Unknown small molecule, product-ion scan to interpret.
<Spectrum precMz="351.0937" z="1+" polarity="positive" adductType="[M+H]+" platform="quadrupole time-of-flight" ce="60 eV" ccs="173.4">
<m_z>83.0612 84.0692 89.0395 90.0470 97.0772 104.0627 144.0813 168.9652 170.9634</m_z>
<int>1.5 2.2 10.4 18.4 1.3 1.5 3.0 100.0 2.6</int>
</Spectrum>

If [M+H]+ is correct, the neutral compound is 351.0937 - 1.0073 = 350.0864 Da.
Allowing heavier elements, C14H19BrN6 fits at +2.8 ppm (RDBE 8).
Breaking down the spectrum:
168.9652 C7H6Br+, loss of C7H14N6
90.0470 C7H6+, loss of C7H14BrN6
89.0395 C7H5+, loss of C7H15BrN6
Cleavage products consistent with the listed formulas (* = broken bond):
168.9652 *Cc1ccc(Br)cc1
90.0470 *Cc1ccc(*)cc1
89.0395 *Cc1ccc(*)cc1
The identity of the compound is Cn1nnc(CN2CCN(Cc3ccc(Br)cc3)CC2)n1, formula C14H19BrN6.
